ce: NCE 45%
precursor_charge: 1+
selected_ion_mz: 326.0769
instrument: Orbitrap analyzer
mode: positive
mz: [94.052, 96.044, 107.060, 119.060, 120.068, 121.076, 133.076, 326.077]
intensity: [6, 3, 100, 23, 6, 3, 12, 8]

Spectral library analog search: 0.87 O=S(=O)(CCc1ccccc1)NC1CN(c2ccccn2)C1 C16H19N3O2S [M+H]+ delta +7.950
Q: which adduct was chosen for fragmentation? [M+H]+
Formulas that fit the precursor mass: C14H13F2N3O2S (-0.1 ppm), C11H17ClF5NS (+1.8 ppm), C8H16Cl2F3N5O (+3.8 ppm), C9H8F5N7O (-4.4 ppm); 35 CHNOPSFCl formulas within 5 ppm
State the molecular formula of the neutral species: C14H13F2N3O2S
Canonical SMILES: O=S(=O)(NC1CN(c2ccccn2)C1)c1cc(F)cc(F)c1
